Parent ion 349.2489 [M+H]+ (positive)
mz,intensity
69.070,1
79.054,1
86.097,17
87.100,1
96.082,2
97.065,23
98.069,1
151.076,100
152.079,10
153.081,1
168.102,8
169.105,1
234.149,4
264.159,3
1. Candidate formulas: C20H32N2O3 (+0.9 ppm), C15H33ClN6O (+3.4 ppm), C14H33N6O2P (+3.9 ppm), C19H37ClO3 (-4.3 ppm); 16 CHNOPSFCl formulas within 10 ppm
2. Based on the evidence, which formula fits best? C20H32N2O3
3. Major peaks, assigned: 151.076 C9H11O2+; 97.065 C6H9O+; 86.097 C5H12N+
4. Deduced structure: CCc1cc(C(=O)NCC2(N3CCCCC3)CCOCC2)oc1CC
5. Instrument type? Bruker timsTOF Pro 2
6. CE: 40 eV
7. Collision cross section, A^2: 190.9
